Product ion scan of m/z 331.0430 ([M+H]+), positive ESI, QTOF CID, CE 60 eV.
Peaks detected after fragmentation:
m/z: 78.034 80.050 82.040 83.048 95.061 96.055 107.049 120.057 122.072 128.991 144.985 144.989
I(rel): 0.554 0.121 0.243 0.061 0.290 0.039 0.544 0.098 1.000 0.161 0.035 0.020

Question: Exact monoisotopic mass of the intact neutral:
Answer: 330.0354
Question: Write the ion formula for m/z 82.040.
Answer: C3H4N3+
Question: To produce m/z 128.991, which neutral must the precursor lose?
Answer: C6H10N4O2S
Question: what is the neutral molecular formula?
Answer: C12H12ClFN4O2S
Question: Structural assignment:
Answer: O=S(=O)(NC1(c2nnc[nH]2)CCC1)c1ccc(F)cc1Cl
